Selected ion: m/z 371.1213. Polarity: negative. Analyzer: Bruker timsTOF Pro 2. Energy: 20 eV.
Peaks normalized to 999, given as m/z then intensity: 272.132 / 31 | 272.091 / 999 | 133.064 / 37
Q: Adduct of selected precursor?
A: [M+HCOO]-
Q: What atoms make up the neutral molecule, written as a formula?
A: C16H17F3N2O2
Q: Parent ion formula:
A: C17H18F3N2O4-
Q: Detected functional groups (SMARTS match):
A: amide, nitrile, benzene ring, trifluoromethyl
Q: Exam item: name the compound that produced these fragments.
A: N-(2-cyanoethyl)-N-(3,3,3-trifluoropropyl)-3,4-dihydro-2H-1-benzopyran-4-carboxamide
Q: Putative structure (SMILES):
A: N#CCCN(CCC(F)(F)F)C(=O)C1CCOc2ccccc21
